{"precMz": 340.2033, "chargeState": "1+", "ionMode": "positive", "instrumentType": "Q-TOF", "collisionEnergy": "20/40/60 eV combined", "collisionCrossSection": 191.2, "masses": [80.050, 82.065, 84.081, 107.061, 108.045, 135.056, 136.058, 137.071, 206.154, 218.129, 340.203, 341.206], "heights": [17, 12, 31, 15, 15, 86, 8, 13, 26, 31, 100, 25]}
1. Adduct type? [M+H]+
2. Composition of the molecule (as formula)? C20H25N3O2
3. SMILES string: CCc1ncncc1C(=O)N1CCC(Oc2cc(C)ccc2C)CC1
4. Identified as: 5-[4-(2,5-dimethylphenoxy)piperidine-1-carbonyl]-4-ethylpyrimidine
